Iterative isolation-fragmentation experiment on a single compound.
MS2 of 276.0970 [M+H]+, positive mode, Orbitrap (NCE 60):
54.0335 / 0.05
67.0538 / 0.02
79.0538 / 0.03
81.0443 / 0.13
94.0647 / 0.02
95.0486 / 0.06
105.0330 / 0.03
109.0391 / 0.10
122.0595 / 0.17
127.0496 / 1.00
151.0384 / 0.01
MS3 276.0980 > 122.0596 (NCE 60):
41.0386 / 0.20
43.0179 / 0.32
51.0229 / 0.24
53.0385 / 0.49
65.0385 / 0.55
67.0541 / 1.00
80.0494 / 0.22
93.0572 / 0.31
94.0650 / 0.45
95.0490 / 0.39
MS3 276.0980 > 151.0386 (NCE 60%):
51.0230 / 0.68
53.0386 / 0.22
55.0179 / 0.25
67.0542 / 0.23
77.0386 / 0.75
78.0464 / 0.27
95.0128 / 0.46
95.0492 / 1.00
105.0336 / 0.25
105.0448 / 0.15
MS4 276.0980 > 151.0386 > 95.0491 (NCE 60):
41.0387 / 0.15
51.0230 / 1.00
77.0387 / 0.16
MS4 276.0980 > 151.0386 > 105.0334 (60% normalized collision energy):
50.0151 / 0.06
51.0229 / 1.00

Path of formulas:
C13H14N3O4+ -(C6H6N2O3)-> C7H8NO+
C13H14N3O4+ -(C5H7N3O)-> C8H7O3+ -(C2O2)-> C6H7O+
C13H14N3O4+ -(C5H7N3O)-> C8H7O3+ -(CH2O2)-> C7H5O+
{"formula": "C13H13N3O4", "smiles": "C(=O)(c1cnc(C)[nH]1)N1CCc2occc2C1C(=O)O"}
